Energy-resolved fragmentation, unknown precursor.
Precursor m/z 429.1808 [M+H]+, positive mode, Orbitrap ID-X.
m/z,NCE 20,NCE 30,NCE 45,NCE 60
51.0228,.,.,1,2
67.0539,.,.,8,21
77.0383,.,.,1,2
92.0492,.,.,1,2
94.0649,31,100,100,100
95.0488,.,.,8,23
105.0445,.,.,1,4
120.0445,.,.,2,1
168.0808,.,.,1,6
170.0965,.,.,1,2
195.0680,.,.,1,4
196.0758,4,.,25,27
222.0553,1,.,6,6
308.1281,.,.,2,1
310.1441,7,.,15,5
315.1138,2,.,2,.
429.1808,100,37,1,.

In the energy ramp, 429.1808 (C26H25N2O4+) starts as the base peak and 94.0649 (C6H8N+) ends as it.
Identify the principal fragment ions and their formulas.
310.1441 C19H20NO3+; 196.0758 C13H10NO+; 95.0488 C6H7O+; 94.0649 C6H8N+; 67.0539 C5H7+
What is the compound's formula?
C26H24N2O4
Structure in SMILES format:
O=C(Nc1ccccc1)Nc1ccc(-c2ccc(C(=O)C3CCCC3C(=O)O)cc2)cc1
